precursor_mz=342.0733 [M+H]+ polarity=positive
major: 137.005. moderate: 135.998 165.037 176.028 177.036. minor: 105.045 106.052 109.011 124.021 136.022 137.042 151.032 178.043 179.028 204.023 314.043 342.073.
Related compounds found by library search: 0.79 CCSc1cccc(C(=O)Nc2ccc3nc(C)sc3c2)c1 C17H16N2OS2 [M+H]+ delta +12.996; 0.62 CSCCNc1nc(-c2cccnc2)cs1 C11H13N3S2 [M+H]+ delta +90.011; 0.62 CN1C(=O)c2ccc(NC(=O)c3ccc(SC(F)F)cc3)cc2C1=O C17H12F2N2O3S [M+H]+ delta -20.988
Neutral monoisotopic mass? 341.0657
Which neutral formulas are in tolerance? C17H15N3OS2 (+1.1 ppm), C13H18ClF2NO3S (-1.1 ppm), C11H17FNO8P (-4.6 ppm); 48 CHNOPSFCl formulas within 5 ppm
So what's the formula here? C17H15N3OS2
Annotation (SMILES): C(=O)(Nc1nc(-c2cccnc2)cs1)c1ccc(SCC)cc1
Identify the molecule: 4-(ethylthio)-N-(4-(pyridin-3-yl)thiazol-2-yl)benzamide
Instrument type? Orbitrap ID-X
Energy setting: NCE 60
